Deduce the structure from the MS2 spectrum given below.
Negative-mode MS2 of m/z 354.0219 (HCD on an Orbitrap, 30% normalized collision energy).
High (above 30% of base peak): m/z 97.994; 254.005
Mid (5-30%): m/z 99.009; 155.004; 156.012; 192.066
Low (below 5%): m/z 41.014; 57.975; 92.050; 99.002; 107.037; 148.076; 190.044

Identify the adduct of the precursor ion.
[M-H]-
Assigned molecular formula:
C13H13N3O5S2
Which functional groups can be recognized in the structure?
carboxylic acid; amide; sulfonamide; benzene ring; thiazole
Propose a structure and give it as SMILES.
O=C(O)CCC(=O)Nc1ccc(S(=O)(=O)Nc2nccs2)cc1
Best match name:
succinylsulfathiazole
